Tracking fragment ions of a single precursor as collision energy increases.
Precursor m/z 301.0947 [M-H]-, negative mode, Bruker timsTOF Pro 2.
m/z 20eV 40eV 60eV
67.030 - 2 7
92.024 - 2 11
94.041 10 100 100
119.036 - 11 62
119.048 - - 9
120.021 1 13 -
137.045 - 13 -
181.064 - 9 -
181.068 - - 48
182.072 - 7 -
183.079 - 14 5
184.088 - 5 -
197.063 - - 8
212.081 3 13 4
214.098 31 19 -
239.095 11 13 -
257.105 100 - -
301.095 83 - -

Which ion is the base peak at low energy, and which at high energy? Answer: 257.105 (C13H13N4O2-) and 94.041 (C4H4N3-), respectively.
Fragments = 257.105 C13H13N4O2-; 239.095 C13H11N4O-; 214.098 C12H12N3O-; 212.081 C12H10N3O-; 137.045 C5H5N4O-; 120.021 C5H2N3O-; 119.036 C5H3N4-; 94.041 C4H4N3-
Formula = C14H14N4O4
Smiles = COCc1cc(NC(=O)c2nccnc2N)cc(C(=O)O)c1
